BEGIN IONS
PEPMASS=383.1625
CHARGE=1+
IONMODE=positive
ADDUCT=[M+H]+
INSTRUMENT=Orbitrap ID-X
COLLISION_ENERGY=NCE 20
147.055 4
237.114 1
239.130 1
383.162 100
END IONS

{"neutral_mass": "382.1554", "candidate_formulas": "C11H20F6N6O2 (+0.1 ppm), C19H19FN6O2 (-0.3 ppm), C12H24F5N4O2P (-1.3 ppm), C24H24F2S (-3.8 ppm), C14H27F5N2S2 (+4.3 ppm); 53 CHNOPSFCl formulas within 5 ppm", "formula": "C19H19FN6O2", "precursor_ion": "C19H20FN6O2+", "smiles": "Cc1nc(N2CC3CN(c4cc(=O)n5ccccc5n4)CC3C2)[nH]c(=O)c1F"}
